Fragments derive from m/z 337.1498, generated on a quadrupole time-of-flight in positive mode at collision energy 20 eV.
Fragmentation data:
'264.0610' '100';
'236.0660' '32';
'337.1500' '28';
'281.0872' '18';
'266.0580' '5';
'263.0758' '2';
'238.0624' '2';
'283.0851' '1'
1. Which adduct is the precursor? [M+H]+
2. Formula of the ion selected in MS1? C16H22FN4OS+
3. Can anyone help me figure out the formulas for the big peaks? 281.0872 C12H14FN4OS+; 264.0610 C12H11FN3OS+; 236.0660 C11H11FN3S+
4. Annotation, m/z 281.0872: C12H14FN4OS+
5. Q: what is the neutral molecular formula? C16H21FN4OS
6. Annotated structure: CC(C)(C)NC(=O)CN(C)c1nnc(Cc2ccccc2F)s1
